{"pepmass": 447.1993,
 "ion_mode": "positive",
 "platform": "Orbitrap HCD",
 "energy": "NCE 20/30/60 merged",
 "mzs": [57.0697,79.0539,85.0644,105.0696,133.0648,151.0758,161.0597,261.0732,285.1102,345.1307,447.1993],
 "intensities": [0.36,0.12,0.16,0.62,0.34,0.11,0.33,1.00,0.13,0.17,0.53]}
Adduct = [M+Na]+
Formula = C22H32O8
Class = Lipids and lipid-like molecules > Prenol lipids > Monoterpenoids
Np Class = Terpenoids / Monoterpenoids
Groups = ester; epoxide
Smiles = CC(=O)OC1CC2C(COC(=O)CC(C)C)=COC(OC(=O)CC(C)C)C2C12CO2
Name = Didrovaltrate
Main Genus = Valeriana
